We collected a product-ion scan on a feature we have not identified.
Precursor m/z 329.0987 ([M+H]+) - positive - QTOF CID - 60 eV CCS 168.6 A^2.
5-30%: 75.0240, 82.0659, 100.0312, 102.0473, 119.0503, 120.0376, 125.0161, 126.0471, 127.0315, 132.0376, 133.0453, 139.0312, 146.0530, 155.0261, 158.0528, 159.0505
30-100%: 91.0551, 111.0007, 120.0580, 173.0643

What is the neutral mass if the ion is [M+H]+? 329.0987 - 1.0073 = 328.0914 Da.
How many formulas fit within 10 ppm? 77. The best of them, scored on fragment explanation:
C10H16F3N4O3P +0.6 ppm, 100%
C15H13FN6S +2.4 ppm, 100%
C14H15ClF2N4O +3.6 ppm, 100%
C11H13FN6O5 -5.2 ppm, 100%
Both C14H15ClF2N4O and C15H13FN6S account for the product ions equally. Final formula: C14H15ClF2N4O (+3.6 ppm, RDBE 8).
Candidate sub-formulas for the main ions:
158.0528 C6H6F2N3+, loss of C8H10ClNO
155.0261 C8H8ClO+, loss of C6H8F2N4
146.0530 C5H6F2N3+, loss of C9H10ClNO
139.0312 C8H8Cl+, loss of C6H8F2N4O
132.0376 C4H4F2N3+, loss of C10H12ClNO
127.0315 C7H8Cl+, loss of C7H8F2N4O
120.0376 C3H4F2N3+, loss of C11H12ClNO
119.0503 C8H7O+, loss of C6H9ClF2N4
82.0659 C5H8N+, loss of C9H8ClF2N3O
Q: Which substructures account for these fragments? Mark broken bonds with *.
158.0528 *CCn1c(C*)nnc1C(F)F
155.0261 *CCOc1cccc(Cl)c1
120.0376 *c1nnc(C(F)F)n1*
119.0503 *CCOc1cccc(*)c1
Match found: C14H15ClF2N4O / FC(F)c1nnc2n1CCN(CCOc1cccc(Cl)c1)C2
